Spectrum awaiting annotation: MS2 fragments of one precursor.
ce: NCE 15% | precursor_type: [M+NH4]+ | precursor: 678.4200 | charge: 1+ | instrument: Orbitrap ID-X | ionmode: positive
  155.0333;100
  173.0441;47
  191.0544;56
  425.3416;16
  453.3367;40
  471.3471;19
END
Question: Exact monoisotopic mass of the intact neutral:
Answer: 660.3873
Question: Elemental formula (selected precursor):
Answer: C37H60NO10+
Question: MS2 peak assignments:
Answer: 191.0544 C7H11O6+, 173.0441 C7H9O5+, 155.0333 C7H7O4+
Question: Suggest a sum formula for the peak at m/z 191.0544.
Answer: C7H11O6+
Question: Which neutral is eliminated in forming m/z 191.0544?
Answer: C30H49NO4
Question: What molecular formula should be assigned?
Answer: C37H56O10
Question: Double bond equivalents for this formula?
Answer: 10
Question: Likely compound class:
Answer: Prenol lipids
Question: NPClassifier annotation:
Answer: Terpenoids / Triterpenoids / Oleanane triterpenoids
Question: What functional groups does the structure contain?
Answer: carboxylic acid; ester; aldehyde; alcohol; methoxy; glycoside
Question: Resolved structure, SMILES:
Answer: COC(=O)C1OC(OC2CCC3(C)C(CCC4(C)C3CC=C3C5CC(C)(C)CCC5(C(=O)O)CCC34C)C2(C)C=O)C(O)C(O)C1O
Question: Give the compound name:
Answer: gypsogenin-3-O-glucuronide
Question: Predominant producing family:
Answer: Caryophyllaceae
